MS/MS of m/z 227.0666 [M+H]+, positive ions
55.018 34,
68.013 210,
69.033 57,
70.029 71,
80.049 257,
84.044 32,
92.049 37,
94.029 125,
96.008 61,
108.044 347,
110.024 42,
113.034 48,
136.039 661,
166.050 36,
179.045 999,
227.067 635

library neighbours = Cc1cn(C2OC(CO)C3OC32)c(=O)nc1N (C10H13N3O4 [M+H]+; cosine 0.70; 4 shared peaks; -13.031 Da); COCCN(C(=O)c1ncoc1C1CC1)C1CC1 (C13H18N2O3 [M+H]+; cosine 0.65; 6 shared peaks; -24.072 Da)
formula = C9H10N2O5
fragments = 179.045 C8H7N2O3+, 166.050 C8H8NO3+, 136.039 C7H6NO2+, 113.034 C4H5N2O2+, 96.008 C4H2NO2+, 69.033 C4H5O+, 55.018 C3H3O+
class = Organoheterocyclic compounds > Diazines > Pyrimidines and pyrimidine derivatives
smiles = O=c1ccn2c(n1)OC1C(O)C(CO)OC12
instrument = Orbitrap ID-X
collision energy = NCE 20/30/60 merged
